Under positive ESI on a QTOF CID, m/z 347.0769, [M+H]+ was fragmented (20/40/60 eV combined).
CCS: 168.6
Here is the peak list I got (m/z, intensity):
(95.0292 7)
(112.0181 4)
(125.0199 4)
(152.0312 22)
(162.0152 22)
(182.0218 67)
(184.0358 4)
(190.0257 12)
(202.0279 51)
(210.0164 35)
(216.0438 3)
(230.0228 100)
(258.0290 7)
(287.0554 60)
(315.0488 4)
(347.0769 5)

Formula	C13H10F4N4O3
Smiles	COC(=O)CNC(=O)c1nnn(-c2cccc(F)c2)c1C(F)(F)F
